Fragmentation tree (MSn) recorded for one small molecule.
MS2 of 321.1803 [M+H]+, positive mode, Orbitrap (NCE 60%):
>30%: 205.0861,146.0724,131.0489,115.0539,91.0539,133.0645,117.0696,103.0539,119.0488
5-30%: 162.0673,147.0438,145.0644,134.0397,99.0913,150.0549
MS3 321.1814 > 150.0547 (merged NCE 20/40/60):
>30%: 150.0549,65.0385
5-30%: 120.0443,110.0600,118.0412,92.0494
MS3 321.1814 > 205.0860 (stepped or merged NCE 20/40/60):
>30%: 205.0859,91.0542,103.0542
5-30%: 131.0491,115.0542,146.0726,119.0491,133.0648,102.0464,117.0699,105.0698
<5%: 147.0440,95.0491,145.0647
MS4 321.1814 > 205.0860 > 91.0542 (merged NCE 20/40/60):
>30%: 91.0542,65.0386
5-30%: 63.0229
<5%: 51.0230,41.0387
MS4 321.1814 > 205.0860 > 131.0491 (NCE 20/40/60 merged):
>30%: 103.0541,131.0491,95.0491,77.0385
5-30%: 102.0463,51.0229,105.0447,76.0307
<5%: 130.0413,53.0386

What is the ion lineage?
C17H25N2O4+ -(C9H17NO2)-> C8H8NO2+
C17H25N2O4+ -(C5H12N2O)-> C12H13O3+ -(C5H6O3)-> C7H7+
C17H25N2O4+ -(C5H12N2O)-> C12H13O3+ -(C3H6O2)-> C9H7O+
{"formula": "C17H24N2O4", "smiles": "C=CCc1cc(C(=O)NCCCC(=O)NC)cc(OC)c1OC"}
